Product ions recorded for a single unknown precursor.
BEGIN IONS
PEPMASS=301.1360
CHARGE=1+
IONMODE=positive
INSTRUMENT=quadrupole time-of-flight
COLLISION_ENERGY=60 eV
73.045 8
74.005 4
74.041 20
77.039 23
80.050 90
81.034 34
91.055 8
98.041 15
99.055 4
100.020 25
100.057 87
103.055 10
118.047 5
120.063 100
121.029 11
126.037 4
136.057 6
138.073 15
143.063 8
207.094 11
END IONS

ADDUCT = [M+H]+
FORMULA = C14H18F2N2O3
SMILES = c1cccc(OCCNC(=O)N2CC(F)(F)CC2CO)c1
